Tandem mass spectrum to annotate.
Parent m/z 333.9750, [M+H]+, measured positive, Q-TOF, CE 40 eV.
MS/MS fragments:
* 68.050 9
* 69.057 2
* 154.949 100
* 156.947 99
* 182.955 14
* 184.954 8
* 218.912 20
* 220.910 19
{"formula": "C11H12BrNO4S", "smiles": "C1CC(C(=O)O)CN1S(=O)(=O)c1ccc(Br)cc1"}
